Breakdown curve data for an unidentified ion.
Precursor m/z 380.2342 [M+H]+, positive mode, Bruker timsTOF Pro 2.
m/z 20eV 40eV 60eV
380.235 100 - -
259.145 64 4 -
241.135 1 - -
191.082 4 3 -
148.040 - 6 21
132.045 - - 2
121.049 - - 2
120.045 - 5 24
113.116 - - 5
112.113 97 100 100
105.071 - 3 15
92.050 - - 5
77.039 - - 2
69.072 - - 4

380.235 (C23H30N3O2+) dominates at low energy and 112.113 (C7H14N+) at high energy.
Q: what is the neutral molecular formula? C23H29N3O2. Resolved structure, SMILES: Cc1ccc(CNC(=O)c2ccccc2NC(=O)CN(C)C2CCCC2)cc1.
